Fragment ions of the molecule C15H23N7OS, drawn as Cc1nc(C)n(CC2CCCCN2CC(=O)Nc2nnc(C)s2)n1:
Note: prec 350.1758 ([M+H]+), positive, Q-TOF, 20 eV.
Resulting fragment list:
- +++ [30-100%]: 207.1609,253.1126,350.1766
- ++ [5-30%]: 138.0916,255.1099
- + [0-5%]: 110.0968,225.1167,235.1542
Collision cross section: 179.9
